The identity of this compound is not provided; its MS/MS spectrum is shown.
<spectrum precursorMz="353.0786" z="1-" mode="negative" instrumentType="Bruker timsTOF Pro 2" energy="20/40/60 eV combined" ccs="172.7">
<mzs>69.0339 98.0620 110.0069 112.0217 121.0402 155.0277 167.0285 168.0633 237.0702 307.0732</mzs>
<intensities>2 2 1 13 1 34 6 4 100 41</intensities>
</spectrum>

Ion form [M+HCOO]-; neutral M computed as 353.0786 - 44.9982 = 308.0804.
Formula: C12H15F3N2O2S, -0.8 ppm, RDBE 5 (one of 64 candidates at 10 ppm).
The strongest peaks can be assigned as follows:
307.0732 C12H14F3N2O2S-, loss of formic acid from the adduct (CH2O2)
237.0702 C11H13N2O2S-, loss of C2H3F3O2
167.0285 C7H7N2OS-, loss of C6H9F3O3
Spectrum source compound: O=C(NCc1cccs1)N1CCC(O)(C(F)(F)F)CC1, C12H15F3N2O2S.
